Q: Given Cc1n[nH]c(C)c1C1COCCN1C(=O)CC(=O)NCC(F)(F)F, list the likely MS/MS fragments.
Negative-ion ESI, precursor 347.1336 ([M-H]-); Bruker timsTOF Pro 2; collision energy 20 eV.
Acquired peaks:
strong (above 30% of base peak)	122.023 [C4H3F3N-] 166.013 [C5H3F3NO2-] 209.054 [C7H8F3N2O2-] 327.128 [C14H17F2N4O3-] 347.134 [C14H18F3N4O3-]
medium (5-30%)	120.027 [C4H4F2NO-] 137.072 [C7H9N2O-] 140.033 [C4H5F3NO-] 146.007 189.048 [C7H7F2N2O2-] 206.093 [C10H12N3O2-] 251.065 [C9H10F3N2O3-]
weak (below 5%)	102.016 [C4H2F2N-] 136.064 [C7H8N2O-] 180.115 222.124 [C11H16N3O2-]
